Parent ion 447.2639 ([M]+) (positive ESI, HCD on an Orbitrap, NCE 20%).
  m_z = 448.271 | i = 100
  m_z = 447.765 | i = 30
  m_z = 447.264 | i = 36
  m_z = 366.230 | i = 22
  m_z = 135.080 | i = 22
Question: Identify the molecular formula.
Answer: C26H33N5O2
